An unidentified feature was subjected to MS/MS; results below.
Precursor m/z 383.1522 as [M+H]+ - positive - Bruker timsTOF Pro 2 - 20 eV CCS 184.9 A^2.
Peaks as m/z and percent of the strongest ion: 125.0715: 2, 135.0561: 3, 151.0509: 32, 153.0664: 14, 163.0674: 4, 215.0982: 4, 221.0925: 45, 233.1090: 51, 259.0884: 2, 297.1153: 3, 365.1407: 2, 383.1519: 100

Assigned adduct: [M+H]+. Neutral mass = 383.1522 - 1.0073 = 382.1449 Da.
Accurate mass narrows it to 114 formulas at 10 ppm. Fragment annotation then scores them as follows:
C13H19FN10OS +0.3 ppm, 100%
C21H23N2O3P +0.8 ppm, 100%
C20H19FN4O3 +2.1 ppm, 100%
C10H17F3N10O3 +3.2 ppm, 100%
C12H18N10O5 -3.2 ppm, 100%
C20H19FN4O3 and C12H18N10O5 explain the fragments about equally well. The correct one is C20H19FN4O3 (+2.1 ppm, RDBE 13).
How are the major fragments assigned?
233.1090 C13H14FN2O+, loss of C7H6N2O2
221.0925 C11H13N2O3+, loss of C9H7FN2
215.0982 C13H12FN2+, loss of C7H8N2O3
163.0674 C9H8FN2+, loss of C11H12N2O3
Assign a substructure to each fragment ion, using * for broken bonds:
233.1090 *C1CCOC1c1cnn(-c2ccccc2F)c1
221.0925 *C1OCCC1C(=O)NCc1ccnc(O)c1
163.0674 *c1cnn(-c2ccccc2F)c1
Conclusion: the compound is O=C(NCc1ccnc(O)c1)C1CCOC1c1cnn(-c2ccccc2F)c1, formula C20H19FN4O3.
